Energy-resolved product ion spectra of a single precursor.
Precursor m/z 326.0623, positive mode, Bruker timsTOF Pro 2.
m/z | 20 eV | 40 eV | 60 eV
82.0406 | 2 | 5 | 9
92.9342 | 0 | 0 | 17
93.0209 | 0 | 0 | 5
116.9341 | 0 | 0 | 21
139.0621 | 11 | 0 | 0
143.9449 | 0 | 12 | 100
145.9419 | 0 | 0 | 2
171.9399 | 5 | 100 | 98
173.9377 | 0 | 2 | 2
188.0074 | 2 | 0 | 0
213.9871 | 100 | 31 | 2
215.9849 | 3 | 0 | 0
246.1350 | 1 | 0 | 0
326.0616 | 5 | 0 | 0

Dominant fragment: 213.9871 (C8H9BrNO+) at low energy, 143.9449 (C4H3BrN+) at high energy.
Ion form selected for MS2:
[M+H]+
Fragment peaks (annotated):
213.9871 C8H9BrNO+; 171.9399 C5H3BrNO+; 143.9449 C4H3BrN+; 139.0621 C5H7N4O+
Which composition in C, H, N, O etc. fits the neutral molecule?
C12H16BrN5O
Assigned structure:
n1(C(C)C)cc(Br)cc1C(=O)N(C)Cc1nnc[nH]1
What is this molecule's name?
4-bromo-N-methyl-1-(propan-2-yl)-N-[(4H-1,2,4-triazol-3-yl)methyl]-1H-pyrrole-2-carboxamide
